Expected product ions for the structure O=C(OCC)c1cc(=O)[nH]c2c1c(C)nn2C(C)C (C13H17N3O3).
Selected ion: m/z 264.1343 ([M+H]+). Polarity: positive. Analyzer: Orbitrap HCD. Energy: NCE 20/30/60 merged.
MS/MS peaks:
+++ (30-100%): m/z 194.0558,222.0873,264.1340
++ (5-30%): m/z 120.0554,236.1029
+ (0-5%): m/z 105.0445,122.0710,124.0503,126.0183,132.0554,134.0347,148.0504,150.0659,166.0612
